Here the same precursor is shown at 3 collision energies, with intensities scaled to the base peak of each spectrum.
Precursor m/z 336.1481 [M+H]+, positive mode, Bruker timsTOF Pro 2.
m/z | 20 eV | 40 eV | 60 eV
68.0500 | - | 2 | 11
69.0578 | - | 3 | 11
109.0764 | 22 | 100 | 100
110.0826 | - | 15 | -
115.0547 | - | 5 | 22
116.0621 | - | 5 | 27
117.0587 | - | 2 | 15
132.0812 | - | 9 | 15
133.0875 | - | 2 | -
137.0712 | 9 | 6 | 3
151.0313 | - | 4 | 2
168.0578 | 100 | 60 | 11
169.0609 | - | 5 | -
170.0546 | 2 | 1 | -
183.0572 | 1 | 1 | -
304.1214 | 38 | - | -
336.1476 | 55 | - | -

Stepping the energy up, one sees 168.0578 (C9H11ClN+) lose its lead to 109.0764 (C6H9N2+).
Formula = C17H22ClN3O2
Smiles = COC(c1ccccc1Cl)C(C)NC(=O)Cc1c(C)n[nH]c1C
Name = N-[1-(2-chlorophenyl)-1-methoxypropan-2-yl]-2-(3,5-dimethyl-1H-pyrazol-4-yl)acetamide
